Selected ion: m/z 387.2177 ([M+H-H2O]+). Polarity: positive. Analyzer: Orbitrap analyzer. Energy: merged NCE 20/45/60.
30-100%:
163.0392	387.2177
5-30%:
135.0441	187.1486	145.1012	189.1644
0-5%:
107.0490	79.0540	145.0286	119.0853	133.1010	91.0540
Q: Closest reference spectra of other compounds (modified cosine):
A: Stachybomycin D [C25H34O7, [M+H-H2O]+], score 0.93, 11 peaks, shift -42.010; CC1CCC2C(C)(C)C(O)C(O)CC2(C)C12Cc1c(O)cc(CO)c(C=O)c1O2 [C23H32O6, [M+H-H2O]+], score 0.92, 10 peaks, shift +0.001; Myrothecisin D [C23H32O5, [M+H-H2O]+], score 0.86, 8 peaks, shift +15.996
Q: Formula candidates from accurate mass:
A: C11H27F3N10O3 (-2.4 ppm), C23H32O6 (+2.7 ppm), C20H37Cl2F3 (-3.6 ppm); 37 CHNOPSFCl formulas within 5 ppm
Q: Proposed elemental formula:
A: C23H32O6
Q: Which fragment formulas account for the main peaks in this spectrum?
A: 189.1644 C14H21+, 187.1486 C14H19+, 163.0392 C9H7O3+, 145.1012 C11H13+, 135.0441 C8H7O2+
Q: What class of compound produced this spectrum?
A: Fatty acid esters
Q: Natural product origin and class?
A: Terpenoids / Sesquiterpenoids / Drimane sesquiterpenoids
Q: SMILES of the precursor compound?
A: CC=CC=CC=CC(=O)OC1C=C(CO)C(O)(C(=O)O)C2(C)CCCC(C)(C)C12
Q: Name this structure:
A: Ustusoic acid A
Q: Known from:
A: Aspergillus ustus
